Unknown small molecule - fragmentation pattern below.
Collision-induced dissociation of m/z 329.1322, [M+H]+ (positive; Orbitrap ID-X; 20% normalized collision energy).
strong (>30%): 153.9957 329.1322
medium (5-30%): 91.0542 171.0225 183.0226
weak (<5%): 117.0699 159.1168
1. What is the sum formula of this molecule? C18H20N2O2S
2. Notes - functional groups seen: amide; benzene ring; pyrrolidine; thiophene
3. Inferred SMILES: NC(=O)c1csc(C(=O)N2CCCC2CCc2ccccc2)c1
